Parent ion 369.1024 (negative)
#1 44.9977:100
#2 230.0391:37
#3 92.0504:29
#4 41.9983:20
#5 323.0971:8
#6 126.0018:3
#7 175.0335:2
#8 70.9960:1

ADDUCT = [M+HCOO]-
FORMULA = C17H16N4OS
PRECURSOR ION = C18H17N4O3S-
FRAGMENTS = 323.0971 C17H15N4OS-, 230.0391 C11H8N3OS-, 92.0504 C6H6N-, 41.9983 CNO-
DIAGNOSTIC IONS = 41.9983 = cyanate
RDBE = 12
NAME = N-phenyl-N'-{2-[2-(2-pyridinyl)-1,3-thiazol-4-yl]ethyl}urea
SMILES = O=C(NCCc1csc(-c2ccccn2)n1)Nc1ccccc1
INSTRUMENT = Orbitrap ID-X, MSn scans merged into one pseudo-MS2
COLLISION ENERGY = merged NCE 15/20/40/60
